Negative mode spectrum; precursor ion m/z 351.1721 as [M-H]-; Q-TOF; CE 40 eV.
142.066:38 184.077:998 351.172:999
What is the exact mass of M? 352.1787
Candidate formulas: C21H24N2O3 (+1.9 ppm), C11H22F2N8O3 (+3.1 ppm), C15H25N6O2P (+4.9 ppm), C8H24ClF3N10 (-9.2 ppm); 47 CHNOPSFCl formulas within 10 ppm
Elemental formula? C21H24N2O3
RDBE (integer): 11
Structure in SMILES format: Cc1[nH]c(=O)c(C(=O)NCCC2CC3CCC2O3)cc1-c1ccccc1
